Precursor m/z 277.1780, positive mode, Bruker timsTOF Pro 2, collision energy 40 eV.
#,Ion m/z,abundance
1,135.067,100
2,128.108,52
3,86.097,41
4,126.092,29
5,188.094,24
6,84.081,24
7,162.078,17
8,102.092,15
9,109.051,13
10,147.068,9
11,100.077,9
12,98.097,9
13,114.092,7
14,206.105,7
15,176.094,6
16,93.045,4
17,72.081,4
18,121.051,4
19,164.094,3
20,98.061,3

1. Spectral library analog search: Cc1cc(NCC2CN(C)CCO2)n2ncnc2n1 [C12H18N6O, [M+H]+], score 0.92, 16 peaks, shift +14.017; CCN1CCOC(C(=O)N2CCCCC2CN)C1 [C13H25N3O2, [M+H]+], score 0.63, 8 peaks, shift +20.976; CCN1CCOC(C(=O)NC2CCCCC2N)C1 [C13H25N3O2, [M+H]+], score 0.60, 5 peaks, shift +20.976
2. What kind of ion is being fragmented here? [M+H]+
3. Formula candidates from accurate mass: C11H25N4O2P (-2.9 ppm), C13H20N6O (+3.1 ppm), C12H25ClN4O (-3.5 ppm), C18H22F2 (+6.4 ppm); 12 CHNOPSFCl formulas within 10 ppm
4. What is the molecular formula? C13H20N6O
5. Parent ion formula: C13H21N6O+
6. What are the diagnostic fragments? 100.077 = methylene-morpholinium
7. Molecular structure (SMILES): CCN1CCOC(CNc2cc(C)nc3ncnn23)C1
8. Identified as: N-[(4-ethylmorpholin-2-yl)methyl]-5-methyl-[1,2,4]triazolo[1,5-a]pyrimidin-7-amine
